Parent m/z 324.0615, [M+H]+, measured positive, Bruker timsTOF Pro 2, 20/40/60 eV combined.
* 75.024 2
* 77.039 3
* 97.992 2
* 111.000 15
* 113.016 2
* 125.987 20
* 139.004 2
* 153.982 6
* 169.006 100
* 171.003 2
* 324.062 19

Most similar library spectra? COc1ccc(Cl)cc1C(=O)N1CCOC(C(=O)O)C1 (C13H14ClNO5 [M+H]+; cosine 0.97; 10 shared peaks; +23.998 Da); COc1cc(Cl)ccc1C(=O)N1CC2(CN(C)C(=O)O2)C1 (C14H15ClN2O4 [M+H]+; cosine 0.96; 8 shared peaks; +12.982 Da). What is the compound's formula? C13H13ClF3NO3. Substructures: amide, alcohol, methoxy, benzene ring, pyrrolidine, trifluoromethyl, aryl chloride. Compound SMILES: COc1ccc(Cl)cc1C(=O)N1CCC(O)(C(F)(F)F)C1.
